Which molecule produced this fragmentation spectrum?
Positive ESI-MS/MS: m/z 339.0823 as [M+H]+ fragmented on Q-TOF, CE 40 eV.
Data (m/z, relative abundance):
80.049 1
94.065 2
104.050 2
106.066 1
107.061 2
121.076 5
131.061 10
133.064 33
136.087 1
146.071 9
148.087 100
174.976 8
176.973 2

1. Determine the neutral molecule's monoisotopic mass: 338.0746
2. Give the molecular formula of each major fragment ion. 148.087 C8H10N3+; 146.071 C8H8N3+; 131.061 C8H7N2+
3. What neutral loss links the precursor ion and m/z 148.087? C7H4ClF2NO
4. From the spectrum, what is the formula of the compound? C15H13ClF2N4O
5. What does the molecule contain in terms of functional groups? amide, aniline nitrogen, benzene ring, pyrrolidine, aryl fluoride, aryl chloride
6. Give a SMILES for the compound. N1(C(=O)c2ccc(F)c(Cl)c2F)CCCC1c1ccc(N)nn1
